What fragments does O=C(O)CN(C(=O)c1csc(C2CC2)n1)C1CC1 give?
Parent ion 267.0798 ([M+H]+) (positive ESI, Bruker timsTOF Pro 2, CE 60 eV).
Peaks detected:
w [up to 5%] at m/z 78.034 [C5H4N+] 99.007 [C4H3O3+] 73.010 66.047.
m [5 to 30%] at m/z 84.975 83.990 [C3H2NS+] 92.050 [C6H6N+] 123.015 [C6H5NS+] 84.003.
s [over 30%] at m/z 97.011 124.022 [C6H6NS+] 80.050 [C5H6N+] 152.017 [C7H6NOS+].
Ion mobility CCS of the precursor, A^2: 158.6
